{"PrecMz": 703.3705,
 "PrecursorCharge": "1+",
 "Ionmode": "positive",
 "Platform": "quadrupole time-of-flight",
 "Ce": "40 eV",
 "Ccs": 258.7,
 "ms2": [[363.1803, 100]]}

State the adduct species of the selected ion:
[2M+Na]+
Neutral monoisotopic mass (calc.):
340.1899
Proposed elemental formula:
C19H24N4O2
Annotated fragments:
363.1803 C19H24N4NaO2+
